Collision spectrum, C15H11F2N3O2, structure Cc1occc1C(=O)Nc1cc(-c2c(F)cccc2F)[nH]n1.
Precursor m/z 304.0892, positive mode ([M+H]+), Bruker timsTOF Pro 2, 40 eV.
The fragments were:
(83.050, 7) C5H7O+;(109.029, 100) C6H5O2+;(127.036, 2);(151.036, 22);(152.034, 3);(154.046, 6);(167.042, 2);(174.047, 3) C9H5FN3+;(175.031, 4);(181.021, 4);(183.061, 2);(194.053, 4) C9H6F2N3+;(196.068, 7) C9H8F2N3+;(222.048, 39) C10H6F2N3O+;(258.084, 6) C14H10F2N3+;(286.079, 48) C15H10F2N3O+
CCS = 166.3
